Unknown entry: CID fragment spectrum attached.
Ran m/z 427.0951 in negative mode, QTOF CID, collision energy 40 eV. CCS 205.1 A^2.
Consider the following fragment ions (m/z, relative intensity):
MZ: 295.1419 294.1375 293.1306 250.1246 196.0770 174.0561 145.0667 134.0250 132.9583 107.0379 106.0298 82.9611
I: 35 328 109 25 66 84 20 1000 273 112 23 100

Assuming [M-H]-, what neutral mass results? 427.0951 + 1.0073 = 428.1024 Da.
Mass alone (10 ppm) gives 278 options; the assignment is C19H19F3N2O4S, error +1.4 ppm, RDBE 10.
Annotated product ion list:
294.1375 C18H18N2O2-, loss of CF3O2S
174.0561 C10H8NO2-, loss of C9H10F3NO2S
134.0250 C7H4NO2-, loss of C12H14F3NO2S
132.9583 CF3O2S-, loss of C18H18N2O2
107.0379 C6H5NO-, loss of C13H13F3NO3S
Compound: O=C(Nc1ccc(O)cc1)C1CCN(c2ccccc2S(=O)(=O)C(F)(F)F)CC1; Formula: C19H19F3N2O4S
